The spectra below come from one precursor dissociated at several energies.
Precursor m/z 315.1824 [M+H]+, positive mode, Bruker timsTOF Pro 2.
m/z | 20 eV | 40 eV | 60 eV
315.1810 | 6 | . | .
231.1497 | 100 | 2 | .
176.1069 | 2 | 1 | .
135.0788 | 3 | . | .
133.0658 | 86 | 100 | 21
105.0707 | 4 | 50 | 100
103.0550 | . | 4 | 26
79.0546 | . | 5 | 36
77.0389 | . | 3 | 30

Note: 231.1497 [C14H19N2O+] is the top peak at low CE, replaced by 105.0707 [C8H9+] once the energy is high.
Q: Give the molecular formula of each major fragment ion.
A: 231.1497 C14H19N2O+, 133.0658 C9H9O+, 105.0707 C8H9+, 103.0550 C8H7+, 77.0389 C6H5+
Q: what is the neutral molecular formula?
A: C17H22N4O2
Q: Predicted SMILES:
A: Cc1cc(C)cc(C(=O)N2CCN(Cc3nc(C)no3)CC2)c1
